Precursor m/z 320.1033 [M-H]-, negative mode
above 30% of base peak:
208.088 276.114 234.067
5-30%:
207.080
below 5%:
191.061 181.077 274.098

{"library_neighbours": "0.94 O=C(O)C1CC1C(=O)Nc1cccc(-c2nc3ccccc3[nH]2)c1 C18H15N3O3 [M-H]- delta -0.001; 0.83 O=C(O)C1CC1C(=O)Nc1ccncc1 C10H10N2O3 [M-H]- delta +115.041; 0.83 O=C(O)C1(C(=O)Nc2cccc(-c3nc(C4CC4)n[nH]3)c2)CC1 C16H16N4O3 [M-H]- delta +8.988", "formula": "C18H15N3O3", "precursor_ion": "C18H14N3O3-", "fragments": "276.114 C17H14N3O-, 234.067 C14H8N3O-, 208.088 C13H10N3-", "neutral_losses": "CO2 (carbon dioxide) to 276.114", "smiles": "O=C(O)C1(C(=O)Nc2cccc(-c3nc4ccccc4[nH]3)c2)CC1", "instrument": "Bruker timsTOF Pro 2", "collision_energy": "40 eV", "ccs": "184.5"}
